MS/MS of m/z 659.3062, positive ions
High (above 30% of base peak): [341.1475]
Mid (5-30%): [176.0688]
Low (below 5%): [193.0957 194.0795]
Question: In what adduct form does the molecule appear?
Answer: [2M+Na]+
Question: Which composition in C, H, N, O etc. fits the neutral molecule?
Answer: C17H22N2O4
Question: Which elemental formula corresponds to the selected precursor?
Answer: C34H44N4NaO8+
Question: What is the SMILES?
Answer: O=C(O)CC(NC(=O)CN1CCCCCC1=O)c1ccccc1
Question: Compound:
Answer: 3-[2-(2-oxoazepan-1-yl)acetamido]-3-phenylpropanoic acid
Question: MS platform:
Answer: Bruker timsTOF Pro 2
Question: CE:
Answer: 20/40/60 eV combined
Question: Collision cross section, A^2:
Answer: 257.3
